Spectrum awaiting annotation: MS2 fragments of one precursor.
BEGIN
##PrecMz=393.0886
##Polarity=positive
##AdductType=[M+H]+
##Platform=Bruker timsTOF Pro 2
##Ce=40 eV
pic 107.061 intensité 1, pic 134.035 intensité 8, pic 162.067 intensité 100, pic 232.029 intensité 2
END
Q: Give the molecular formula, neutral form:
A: C18H18Cl2N4O2
Q: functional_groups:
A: urea, benzene ring, morpholine, pyrimidine, aryl chloride
Q: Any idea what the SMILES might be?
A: O=C(Nc1cnc(C2CC2)nc1)N1CCOC(c2ccc(Cl)c(Cl)c2)C1
